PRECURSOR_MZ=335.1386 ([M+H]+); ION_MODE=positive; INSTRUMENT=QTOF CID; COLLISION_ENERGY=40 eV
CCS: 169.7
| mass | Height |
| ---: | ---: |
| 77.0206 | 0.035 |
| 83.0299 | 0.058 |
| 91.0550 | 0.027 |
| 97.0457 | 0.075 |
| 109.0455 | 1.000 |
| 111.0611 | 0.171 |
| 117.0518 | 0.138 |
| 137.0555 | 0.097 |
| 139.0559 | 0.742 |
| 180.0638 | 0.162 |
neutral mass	334.1304
candidate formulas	C14H19N6O2P (+1.8 ppm), C15H18F4N2O2 (+2.6 ppm), C13H18N8OS (-3.3 ppm); 65 CHNOPSFCl formulas within 10 ppm
formula	C15H18F4N2O2
smiles	COc1ccc(F)cc1CNC(=O)N1CCCC(C(F)(F)F)C1
